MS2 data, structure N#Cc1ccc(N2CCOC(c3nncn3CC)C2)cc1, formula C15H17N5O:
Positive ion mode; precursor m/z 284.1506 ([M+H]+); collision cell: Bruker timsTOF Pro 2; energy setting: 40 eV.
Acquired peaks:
<Mz>70.0404 98.0719 102.0348 104.0503 115.0550 116.0504 118.0654 126.0667 128.0503 129.0455 131.0613 142.0663 143.0612 144.0683 145.0770 157.0770 159.0926 169.0767 173.0716 187.0872</Mz>
<rel_int>17 18 4 4 3 8 6 3 10 22 38 4 21 17 100 22 28 27 56 30</rel_int>
<ann>"C2H4N3+" "C4H8N3+" "C7H4N+" "C7H6N+" "C9H7+" "C8H6N+" "C8H8N+" "C5H8N3O+" "C9H6N+" "C8H5N2+" "C8H7N2+" "C10H8N+" "C9H7N2+" "C9H8N2+" "C9H9N2+" "C10H9N2+" "C10H11N2+" "C11H9N2+" "C10H9N2O+" "C11H11N2O+"</ann>
CCS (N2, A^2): 170.2
